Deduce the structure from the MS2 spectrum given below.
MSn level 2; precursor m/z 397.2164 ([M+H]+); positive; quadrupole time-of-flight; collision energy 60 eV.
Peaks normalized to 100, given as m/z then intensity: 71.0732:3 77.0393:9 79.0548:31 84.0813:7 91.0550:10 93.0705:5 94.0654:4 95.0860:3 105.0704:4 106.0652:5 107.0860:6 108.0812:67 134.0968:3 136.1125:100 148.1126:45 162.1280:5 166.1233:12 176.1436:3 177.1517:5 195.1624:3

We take [M+H]+, so the intact neutral weighs 397.2164 - 1.0073 = 396.2091 Da.
Formula: C20H32N2O4S, +2.1 ppm, RDBE 6 (one of 71 candidates at 10 ppm).
Here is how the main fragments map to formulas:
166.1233 C10H16NO+, loss of C10H17NO3S
148.1126 C10H14N+, loss of C10H19NO4S
136.1125 C9H14N+, loss of C11H19NO4S
108.0812 C7H10N+, loss of C13H23NO4S
107.0860 C8H11+, loss of C12H22N2O4S
91.0550 C7H7+, loss of C13H26N2O4S
84.0813 C5H10N+, loss of C15H23NO4S
79.0548 C6H7+, loss of C14H26N2O4S
77.0393 C6H5+, loss of C14H28N2O4S
Q: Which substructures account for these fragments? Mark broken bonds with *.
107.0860 *CC1(*)CC2CCC1C2
91.0550 *C1(*)CC2CCC1C2
79.0548 *CC1CCC(*)C1
Structure: CC1(C)CN(S(=O)(=O)Cc2cc(C(C)(C)C)on2)CC2(CC3CCC2C3)O1 (C20H32N2O4S).
